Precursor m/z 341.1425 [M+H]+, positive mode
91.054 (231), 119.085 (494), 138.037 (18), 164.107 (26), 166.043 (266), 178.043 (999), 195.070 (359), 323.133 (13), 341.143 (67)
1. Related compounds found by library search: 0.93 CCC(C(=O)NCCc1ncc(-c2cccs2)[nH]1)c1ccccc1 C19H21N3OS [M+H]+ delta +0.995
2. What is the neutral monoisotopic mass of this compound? 340.1358
3. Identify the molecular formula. C18H20N4OS
4. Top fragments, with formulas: 195.070 C8H11N4S+, 178.043 C8H8N3S+, 166.043 C7H8N3S+, 119.085 C9H11+, 91.054 C7H7+
5. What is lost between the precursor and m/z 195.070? C10H10O
6. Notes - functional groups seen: amide; benzene ring; pyrazole; thiazole
7. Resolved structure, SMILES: CCC(C(=O)NCCc1csc(-n2cccn2)n1)c1ccccc1
8. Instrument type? Orbitrap ID-X
9. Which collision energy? NCE 30
